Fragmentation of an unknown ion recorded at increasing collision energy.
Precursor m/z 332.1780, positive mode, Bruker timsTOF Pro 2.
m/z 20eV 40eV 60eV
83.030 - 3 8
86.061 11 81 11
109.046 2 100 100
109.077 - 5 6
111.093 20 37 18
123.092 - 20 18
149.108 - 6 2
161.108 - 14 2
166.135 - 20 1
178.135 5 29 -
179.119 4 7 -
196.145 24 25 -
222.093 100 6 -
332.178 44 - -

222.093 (C12H13FNO2+) dominates at low energy and 109.046 (C7H6F+) at high energy.
What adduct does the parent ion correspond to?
[M+H]+
Can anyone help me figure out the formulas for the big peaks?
222.093 C12H13FNO2+; 111.093 C6H11N2+; 109.046 C7H6F+; 86.061 C4H8NO+
Give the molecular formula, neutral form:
C18H22FN3O2
Structure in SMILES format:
Cc1nn(C)c(C)c1C1OCCC1NC(=O)Cc1ccccc1F
